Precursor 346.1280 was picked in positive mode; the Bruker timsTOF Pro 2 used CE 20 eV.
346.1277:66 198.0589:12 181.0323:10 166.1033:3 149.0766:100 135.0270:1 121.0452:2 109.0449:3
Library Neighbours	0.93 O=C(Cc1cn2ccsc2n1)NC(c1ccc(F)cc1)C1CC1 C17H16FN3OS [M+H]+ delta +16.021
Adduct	[M+H]+
Neutral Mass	345.1199
Candidate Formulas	C19H20FNO2S (+2.4 ppm), C13H23Cl2F2N3O (+6.1 ppm), C10H20FN3O9 (+6.9 ppm), C11H19ClF3N5O2 (+8.1 ppm); 66 CHNOPSFCl formulas within 10 ppm
Formula	C19H20FNO2S
Fragments	198.0589 C9H12NO2S+, 181.0323 C9H9O2S+, 166.1033 C10H13FN+, 149.0766 C10H10F+
Rdbe	10
Smiles	O=S1(=O)CCC(NCC2(c3ccccc3F)CC2)c2ccccc21
